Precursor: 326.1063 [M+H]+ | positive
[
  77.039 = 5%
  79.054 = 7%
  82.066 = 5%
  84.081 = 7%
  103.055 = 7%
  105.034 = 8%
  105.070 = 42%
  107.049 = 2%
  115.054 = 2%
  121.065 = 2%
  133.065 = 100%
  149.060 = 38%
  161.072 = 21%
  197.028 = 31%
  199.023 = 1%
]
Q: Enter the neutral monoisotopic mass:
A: 325.0984
Q: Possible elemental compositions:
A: C14H17FN3O3P (-0.4 ppm), C15H19NO5S (+1.9 ppm), C13H13F6N3 (-7.2 ppm), C19H11N5O (+8.2 ppm); 58 CHNOPSFCl formulas within 10 ppm
Q: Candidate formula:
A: C15H19NO5S
Q: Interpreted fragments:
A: 197.028 C9H9O3S+, 133.065 C9H9O+, 105.070 C8H9+, 105.034 C7H5O+, 103.055 C8H7+, 84.081 C5H10N+, 79.054 C6H7+, 77.039 C6H5+
Q: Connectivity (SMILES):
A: CC1(C(=O)O)CCN(S(=O)(=O)c2ccc3c(c2)CCCO3)C1
Q: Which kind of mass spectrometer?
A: Bruker timsTOF Pro 2
Q: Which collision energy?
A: 40 eV
Q: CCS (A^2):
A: 170.8
